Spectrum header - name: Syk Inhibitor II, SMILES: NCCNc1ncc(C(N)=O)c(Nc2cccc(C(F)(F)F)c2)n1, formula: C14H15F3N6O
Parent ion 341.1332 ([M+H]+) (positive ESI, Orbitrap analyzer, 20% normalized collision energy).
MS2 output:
mass_to_charge <- c(307.081, 324.107, 341.133)
y <- c(42, 100, 62)
ion <- c("C14H10F3N4O+", "C14H13F3N5O+", "C14H16F3N6O+")
